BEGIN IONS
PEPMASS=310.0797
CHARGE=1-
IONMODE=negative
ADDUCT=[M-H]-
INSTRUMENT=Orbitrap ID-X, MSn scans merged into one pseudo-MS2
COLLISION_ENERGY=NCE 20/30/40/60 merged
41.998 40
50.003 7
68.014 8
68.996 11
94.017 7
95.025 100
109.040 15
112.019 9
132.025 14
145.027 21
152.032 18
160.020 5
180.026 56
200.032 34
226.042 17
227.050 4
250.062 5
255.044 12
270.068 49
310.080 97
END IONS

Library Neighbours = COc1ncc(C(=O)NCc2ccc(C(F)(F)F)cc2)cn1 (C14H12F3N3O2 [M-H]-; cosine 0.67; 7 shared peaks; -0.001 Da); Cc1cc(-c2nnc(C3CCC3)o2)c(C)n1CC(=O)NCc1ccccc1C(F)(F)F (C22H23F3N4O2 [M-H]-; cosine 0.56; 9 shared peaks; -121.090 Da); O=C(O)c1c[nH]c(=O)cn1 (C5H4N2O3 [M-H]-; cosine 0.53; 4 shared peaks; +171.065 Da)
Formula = C14H12F3N3O2
Smiles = n1cc(C(=O)NCc2ccccc2C(F)(F)F)cnc1OC
Name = 2-METHOXY-N-{[2-(TRIFLUOROMETHYL)PHENYL]METHYL}PYRIMIDINE-5-CARBOXAMIDE
